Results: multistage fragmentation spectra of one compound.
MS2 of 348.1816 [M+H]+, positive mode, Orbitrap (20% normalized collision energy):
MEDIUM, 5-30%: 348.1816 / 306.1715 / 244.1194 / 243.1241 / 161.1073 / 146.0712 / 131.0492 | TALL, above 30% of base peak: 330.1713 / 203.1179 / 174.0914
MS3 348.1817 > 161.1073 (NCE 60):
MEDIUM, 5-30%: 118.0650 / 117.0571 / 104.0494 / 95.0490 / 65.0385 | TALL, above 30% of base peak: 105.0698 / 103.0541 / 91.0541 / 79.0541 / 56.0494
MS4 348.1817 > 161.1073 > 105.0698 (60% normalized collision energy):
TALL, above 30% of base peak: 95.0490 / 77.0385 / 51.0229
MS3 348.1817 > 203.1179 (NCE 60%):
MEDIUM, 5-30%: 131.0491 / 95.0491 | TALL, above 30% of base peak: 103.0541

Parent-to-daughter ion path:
C20H22N5O+ -(C10H9N3O)-> C10H13N2+ -(C2H4N2)-> C8H9+
C20H22N5O+ -(C8H7N3)-> C12H15N2O+
Question: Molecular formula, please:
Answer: C20H21N5O
Question: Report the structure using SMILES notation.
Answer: O=C1CC(c2ccccc2)N(Cc2ncnn2-c2ccccc2)CCN1
